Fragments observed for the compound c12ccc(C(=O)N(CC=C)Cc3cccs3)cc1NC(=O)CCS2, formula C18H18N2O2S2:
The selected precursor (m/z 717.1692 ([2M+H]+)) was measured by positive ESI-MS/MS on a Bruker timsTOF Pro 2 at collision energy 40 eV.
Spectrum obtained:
strong (>30%): 97.011 [C5H5S+] 206.028 [C10H8NO2S+]
medium (5-30%): 192.048 [C10H10NOS+] 208.024 275.085 [C14H15N2O2S+]
